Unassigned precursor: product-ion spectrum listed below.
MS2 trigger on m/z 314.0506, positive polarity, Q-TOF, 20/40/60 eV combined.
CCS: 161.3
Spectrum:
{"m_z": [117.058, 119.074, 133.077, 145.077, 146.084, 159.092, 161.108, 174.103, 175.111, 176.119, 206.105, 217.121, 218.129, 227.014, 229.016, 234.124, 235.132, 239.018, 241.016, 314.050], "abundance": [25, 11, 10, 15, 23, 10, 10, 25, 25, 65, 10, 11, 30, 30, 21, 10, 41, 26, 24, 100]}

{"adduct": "[M+H]+", "neutral_mass": "313.0426", "neutral_losses": "Br (a bromine radical) to 235.132", "formula": "C12H16BrN3O2", "smiles": "CN(C)c1ncc(Br)c2c1CN(C(=O)CO)CC2"}
